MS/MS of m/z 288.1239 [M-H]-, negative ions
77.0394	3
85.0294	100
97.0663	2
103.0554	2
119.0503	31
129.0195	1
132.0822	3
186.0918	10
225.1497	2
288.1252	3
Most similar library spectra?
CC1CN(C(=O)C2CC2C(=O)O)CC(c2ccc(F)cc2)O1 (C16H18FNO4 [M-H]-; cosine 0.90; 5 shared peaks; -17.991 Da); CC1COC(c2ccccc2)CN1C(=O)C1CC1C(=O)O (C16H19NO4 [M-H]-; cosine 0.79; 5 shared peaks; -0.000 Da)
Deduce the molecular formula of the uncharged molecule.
C16H19NO4
Which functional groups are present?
carboxylic acid; amide; benzene ring; morpholine
Annotation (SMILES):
CC1CN(C(=O)C2CC2C(=O)O)CC(c2ccccc2)O1
Instrument:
Bruker timsTOF Pro 2
CE:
40 eV
CCS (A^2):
180.6
